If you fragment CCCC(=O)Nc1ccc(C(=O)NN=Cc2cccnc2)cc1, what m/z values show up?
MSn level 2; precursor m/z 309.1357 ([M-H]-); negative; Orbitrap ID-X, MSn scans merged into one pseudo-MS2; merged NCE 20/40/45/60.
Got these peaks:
**HIGH [above 30% of base peak]** 92.0505 117.0458 162.0921 187.0874 309.1348
**MID [5-30%]** 41.9981 118.0299 208.0641 279.1136 281.1289
**LOW [below 5%]** 41.0031 69.0344 90.0349 135.0557 161.0841 181.0533 205.0973 209.0717
